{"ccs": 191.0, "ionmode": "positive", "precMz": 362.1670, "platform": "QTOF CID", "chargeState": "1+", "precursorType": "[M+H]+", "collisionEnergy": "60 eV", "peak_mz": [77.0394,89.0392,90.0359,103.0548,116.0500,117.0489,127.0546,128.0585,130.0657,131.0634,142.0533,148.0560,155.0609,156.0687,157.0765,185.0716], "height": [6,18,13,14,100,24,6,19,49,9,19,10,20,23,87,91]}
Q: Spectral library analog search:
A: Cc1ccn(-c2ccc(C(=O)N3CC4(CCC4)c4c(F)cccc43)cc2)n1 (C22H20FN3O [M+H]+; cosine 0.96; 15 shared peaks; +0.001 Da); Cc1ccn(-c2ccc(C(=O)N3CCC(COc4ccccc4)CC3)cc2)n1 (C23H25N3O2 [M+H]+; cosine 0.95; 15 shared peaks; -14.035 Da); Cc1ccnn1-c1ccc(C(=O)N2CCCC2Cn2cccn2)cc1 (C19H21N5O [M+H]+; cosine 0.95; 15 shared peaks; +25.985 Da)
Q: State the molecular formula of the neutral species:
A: C22H20FN3O
Q: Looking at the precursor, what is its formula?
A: C22H21FN3O+
Q: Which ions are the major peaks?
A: 185.0716 C11H9N2O+; 157.0765 C10H9N2+; 116.0500 C8H6N+
Q: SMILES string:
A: c1(C)ccnn1-c1ccc(C(=O)N2CC3(CCC3)c3c(F)cccc32)cc1
